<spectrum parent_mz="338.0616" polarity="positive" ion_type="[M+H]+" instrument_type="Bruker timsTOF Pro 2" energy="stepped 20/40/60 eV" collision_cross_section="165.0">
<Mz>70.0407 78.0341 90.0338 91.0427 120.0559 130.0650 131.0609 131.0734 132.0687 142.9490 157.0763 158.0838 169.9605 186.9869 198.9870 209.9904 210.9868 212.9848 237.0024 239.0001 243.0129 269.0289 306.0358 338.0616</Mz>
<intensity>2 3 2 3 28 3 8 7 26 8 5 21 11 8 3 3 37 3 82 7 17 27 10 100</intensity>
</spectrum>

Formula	C13H16BrN5O
Smiles	COC1CC(c2ncn[nH]2)N(c2ccc(Br)c(C)n2)C1
